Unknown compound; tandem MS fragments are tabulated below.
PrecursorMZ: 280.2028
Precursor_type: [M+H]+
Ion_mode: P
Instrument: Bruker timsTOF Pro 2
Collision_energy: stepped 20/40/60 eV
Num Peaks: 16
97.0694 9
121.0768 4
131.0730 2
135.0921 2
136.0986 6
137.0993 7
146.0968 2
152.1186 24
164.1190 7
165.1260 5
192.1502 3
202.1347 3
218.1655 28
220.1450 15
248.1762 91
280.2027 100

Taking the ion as [M+H]+, the neutral mass is 280.2028 - 1.0073 = 279.1955 Da.
The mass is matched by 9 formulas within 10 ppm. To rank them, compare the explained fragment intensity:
C15H25N3O2 +3.0 ppm, 88%
C8H22FN9O +8.6 ppm, 31%
C10H23F2N7 -9.9 ppm, 19%
C10H26ClN7 +6.1 ppm, 7%
Selected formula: C15H25N3O2 (error +3.0 ppm, RDBE 5).
With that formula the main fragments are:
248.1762 C14H22N3O+, loss of methanol (CH4O)
220.1450 C12H18N3O+, loss of C3H8O
218.1655 C13H20N3+, loss of C2H6O2
164.1190 C9H14N3+, loss of C6H12O2
152.1186 C8H14N3+, loss of C7H12O2
136.0986 C8H12N2+, loss of C7H14NO2
121.0768 C7H9N2+, loss of C8H17NO2
Parts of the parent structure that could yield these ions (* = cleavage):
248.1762 *C1(CNc2cc(CC)nc(CC)n2)CCOCC1
164.1190 *CNc1cc(CC)nc(CC)n1
152.1186 *Nc1cc(CC)nc(CC)n1
136.0986 *c1cc(CC)nc(CC)n1
Correct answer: CCc1cc(NCC2(OC)CCOCC2)nc(CC)n1 with formula C15H25N3O2
